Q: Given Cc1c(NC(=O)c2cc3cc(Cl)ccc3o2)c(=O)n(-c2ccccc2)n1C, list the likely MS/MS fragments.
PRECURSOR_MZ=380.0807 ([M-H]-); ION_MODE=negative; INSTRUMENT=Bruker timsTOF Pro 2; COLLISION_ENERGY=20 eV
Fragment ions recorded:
- 5-30%: 228.072	228.081	365.054	380.077
- above 30% of base peak: 150.995	228.077
